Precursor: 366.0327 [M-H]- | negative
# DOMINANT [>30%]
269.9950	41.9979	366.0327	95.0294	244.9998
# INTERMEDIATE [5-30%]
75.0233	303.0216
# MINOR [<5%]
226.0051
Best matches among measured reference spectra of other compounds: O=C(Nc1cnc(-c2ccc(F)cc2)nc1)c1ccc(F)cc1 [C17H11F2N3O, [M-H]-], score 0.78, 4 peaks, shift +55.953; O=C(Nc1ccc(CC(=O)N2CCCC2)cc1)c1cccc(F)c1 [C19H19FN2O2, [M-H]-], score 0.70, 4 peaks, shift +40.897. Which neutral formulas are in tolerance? C9H13ClF3N3O7 (+1.5 ppm), C12H12ClF6NO3 (-2.8 ppm), C20H11ClFNO3 (-3.2 ppm); 74 CHNOPSFCl formulas within 5 ppm. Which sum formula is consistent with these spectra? C20H11ClFNO3. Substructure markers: 41.9979 = cyanate. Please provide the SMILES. O=C(Nc1ccc2c(=O)c3cccc(Cl)c3oc2c1)c1cccc(F)c1. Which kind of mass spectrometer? Orbitrap ID-X. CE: 45% (normalized).
